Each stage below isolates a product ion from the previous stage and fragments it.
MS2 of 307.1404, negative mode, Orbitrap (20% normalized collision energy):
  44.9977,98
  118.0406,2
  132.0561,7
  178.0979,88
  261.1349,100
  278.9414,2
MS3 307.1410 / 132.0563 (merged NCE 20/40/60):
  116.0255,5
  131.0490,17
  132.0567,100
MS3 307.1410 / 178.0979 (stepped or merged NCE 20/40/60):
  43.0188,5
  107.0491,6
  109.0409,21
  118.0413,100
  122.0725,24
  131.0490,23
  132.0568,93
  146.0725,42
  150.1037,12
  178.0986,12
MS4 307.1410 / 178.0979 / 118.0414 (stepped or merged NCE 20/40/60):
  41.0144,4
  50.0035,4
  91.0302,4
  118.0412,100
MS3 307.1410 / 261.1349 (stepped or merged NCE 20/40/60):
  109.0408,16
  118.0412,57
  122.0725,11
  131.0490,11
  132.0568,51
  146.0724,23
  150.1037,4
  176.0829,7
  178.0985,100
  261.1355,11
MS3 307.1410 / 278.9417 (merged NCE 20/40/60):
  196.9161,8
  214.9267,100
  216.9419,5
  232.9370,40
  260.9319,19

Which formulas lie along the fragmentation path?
C14H19N4O4-, minus C7H13NO4 gives C7H6N3-
C14H19N4O4-, minus C5H7NO3 gives C9H12N3O-, minus C3H8O gives C6H4N3-
C14H19N4O4-, minus CH2O2 gives C13H17N4O2-
Adduct: [M+HCOO]-
Molecular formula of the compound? C13H18N4O2
Any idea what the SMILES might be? O=C(Nc1cccnc1N1CCOCC1)NC1CC1
Any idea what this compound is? 3-cyclopropyl-1-[2-(morpholin-4-yl)pyridin-3-yl]urea
